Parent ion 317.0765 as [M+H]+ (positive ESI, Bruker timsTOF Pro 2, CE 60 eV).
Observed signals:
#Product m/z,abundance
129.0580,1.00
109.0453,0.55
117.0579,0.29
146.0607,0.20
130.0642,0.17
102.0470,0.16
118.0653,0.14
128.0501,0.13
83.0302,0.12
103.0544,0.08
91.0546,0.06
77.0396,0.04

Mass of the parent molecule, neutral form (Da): 316.0682
Candidate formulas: C8H15ClF2N6OS (+2.4 ppm), C16H13FN2O2S (+3.3 ppm), C9H13F4N4O2P (-6.3 ppm); 76 CHNOPSFCl formulas within 10 ppm
What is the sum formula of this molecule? C16H13FN2O2S
What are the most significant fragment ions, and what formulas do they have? 109.0453 C7H6F+; 91.0546 C7H7+
Loss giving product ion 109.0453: C9H8N2O2S
Which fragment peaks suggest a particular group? 109.0453 = fluorobenzyl; 91.0546 = benzyl/tropylium
Key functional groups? sulfonamide; benzene ring; pyridine; aryl fluoride
Annotation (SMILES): O=S(=O)(NCc1ccc(F)cc1)c1cccc2cnccc12
